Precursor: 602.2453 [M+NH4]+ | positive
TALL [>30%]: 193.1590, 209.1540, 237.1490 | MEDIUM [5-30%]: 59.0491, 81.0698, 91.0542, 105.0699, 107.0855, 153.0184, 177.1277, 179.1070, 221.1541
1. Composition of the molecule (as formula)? C27H36O14
2. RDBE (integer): 10
3. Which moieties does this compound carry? ester; ketone; phenol; alcohol; glycoside; benzene ring
4. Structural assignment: C1(O)C(OC2(O)C(=CC(C)(C)O)C(=O)C(C)(C)C(=O)C2(C)C)OC(COC(=O)c2cc(O)c(O)c(O)c2)C(O)C1O
5. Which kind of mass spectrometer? Orbitrap ID-X, MSn scans merged into one pseudo-MS2
6. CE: NCE 15/20/40/60 merged
